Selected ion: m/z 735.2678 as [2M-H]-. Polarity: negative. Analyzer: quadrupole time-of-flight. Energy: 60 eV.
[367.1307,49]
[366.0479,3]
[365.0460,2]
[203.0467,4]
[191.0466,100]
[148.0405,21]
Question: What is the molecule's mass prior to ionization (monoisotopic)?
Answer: 368.1372
Question: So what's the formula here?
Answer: C20H20N2O5
Question: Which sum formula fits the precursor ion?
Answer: C40H39N4O10-
Question: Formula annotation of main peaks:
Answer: 367.1307 C20H19N2O5-, 191.0466 C9H7N2O3-, 148.0405 C8H6NO2-
Question: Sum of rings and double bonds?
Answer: 12
Question: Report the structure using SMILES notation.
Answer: Cc1cccc(CC(CNC(=O)c2ccc3c(c2)OCC(=O)N3)C(=O)O)c1
